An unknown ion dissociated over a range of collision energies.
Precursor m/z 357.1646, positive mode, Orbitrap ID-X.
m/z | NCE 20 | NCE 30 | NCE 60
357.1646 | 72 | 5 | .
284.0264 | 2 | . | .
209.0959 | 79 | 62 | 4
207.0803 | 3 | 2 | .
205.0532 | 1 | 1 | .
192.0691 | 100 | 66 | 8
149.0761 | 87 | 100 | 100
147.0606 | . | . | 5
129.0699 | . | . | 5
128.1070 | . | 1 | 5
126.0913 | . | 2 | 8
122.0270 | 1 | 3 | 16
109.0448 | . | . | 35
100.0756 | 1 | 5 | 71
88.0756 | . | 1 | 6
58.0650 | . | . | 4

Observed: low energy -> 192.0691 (C7H14NO3S+) base peak; high energy -> 149.0761 (C10H10F+) base peak.
{"adduct": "[M+H]+", "fragments": "192.0691 C7H14NO3S+, 149.0761 C10H10F+, 122.0270 C3H8NO2S+, 109.0448 C7H6F+, 100.0756 C5H10NO+", "formula": "C17H25FN2O3S", "smiles": "c1cc(F)cc2c1CCCC2NS(=O)(=O)CCCN1CCOCC1"}
